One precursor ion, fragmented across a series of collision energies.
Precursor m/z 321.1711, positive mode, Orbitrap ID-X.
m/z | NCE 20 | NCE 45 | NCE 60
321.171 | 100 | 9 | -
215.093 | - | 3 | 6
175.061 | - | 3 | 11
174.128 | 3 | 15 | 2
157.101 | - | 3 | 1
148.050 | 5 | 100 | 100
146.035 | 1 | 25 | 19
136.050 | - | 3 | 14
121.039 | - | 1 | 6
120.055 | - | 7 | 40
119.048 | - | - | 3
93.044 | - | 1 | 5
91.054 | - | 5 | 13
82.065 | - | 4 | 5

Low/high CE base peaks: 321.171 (C19H21N4O+) / 148.050 (C7H6N3O+).
- How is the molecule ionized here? [M+H]+
- Annotate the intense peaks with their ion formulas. 175.061 C8H7N4O+; 174.128 C12H16N+; 148.050 C7H6N3O+; 146.035 C7H4N3O+; 120.055 C6H6N3+; 91.054 C7H7+
- Which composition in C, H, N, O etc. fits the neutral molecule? C19H20N4O
- Resolved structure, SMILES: CC1CN(C(=O)c2cnc3nc[nH]c3c2)CCC1c1ccccc1
